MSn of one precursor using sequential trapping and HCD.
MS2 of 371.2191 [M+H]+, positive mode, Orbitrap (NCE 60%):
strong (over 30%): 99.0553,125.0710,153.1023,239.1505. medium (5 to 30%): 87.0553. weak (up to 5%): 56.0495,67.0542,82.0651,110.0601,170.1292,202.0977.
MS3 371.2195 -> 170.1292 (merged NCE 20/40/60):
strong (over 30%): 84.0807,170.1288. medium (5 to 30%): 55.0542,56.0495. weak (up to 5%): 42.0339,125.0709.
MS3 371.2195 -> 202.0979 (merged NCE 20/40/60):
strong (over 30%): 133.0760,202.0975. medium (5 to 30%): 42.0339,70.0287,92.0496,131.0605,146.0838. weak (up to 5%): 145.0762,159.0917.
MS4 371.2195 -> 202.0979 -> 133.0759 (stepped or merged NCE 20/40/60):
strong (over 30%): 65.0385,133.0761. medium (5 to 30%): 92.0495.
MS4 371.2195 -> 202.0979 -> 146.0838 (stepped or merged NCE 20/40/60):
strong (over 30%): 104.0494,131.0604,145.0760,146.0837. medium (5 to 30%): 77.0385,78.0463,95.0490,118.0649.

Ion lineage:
C19H27N6O2+ -(C11H11N3O)-> C8H16N3O+
C19H27N6O2+ -(C8H15N3O)-> C11H12N3O+ -(C3H3NO)-> C8H9N2+
C19H27N6O2+ -(C8H15N3O)-> C11H12N3O+ -(C2H2NO)-> C9H10N2+
{"formula": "C19H26N6O2", "smiles": "Cc1nc2ccccc2n1CCNC(=O)N1CCC(N2CCNC2=O)CC1"}
